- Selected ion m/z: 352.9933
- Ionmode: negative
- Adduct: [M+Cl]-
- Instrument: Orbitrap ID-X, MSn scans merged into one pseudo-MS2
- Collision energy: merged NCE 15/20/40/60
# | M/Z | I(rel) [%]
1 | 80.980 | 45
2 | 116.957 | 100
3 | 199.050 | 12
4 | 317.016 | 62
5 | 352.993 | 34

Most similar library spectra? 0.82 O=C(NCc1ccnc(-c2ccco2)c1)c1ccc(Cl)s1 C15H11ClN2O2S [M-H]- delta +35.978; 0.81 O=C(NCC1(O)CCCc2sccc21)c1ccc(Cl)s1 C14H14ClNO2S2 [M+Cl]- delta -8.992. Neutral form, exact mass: 318.0230. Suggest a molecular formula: C15H11ClN2O2S. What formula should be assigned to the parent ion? C15H11Cl2N2O2S-. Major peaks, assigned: 317.016 C15H10ClN2O2S-, 116.957 C4H2ClS-, 80.980 C4HS-. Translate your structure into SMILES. O=C(NCc1cncc(-c2ccoc2)c1)c1ccc(Cl)s1.
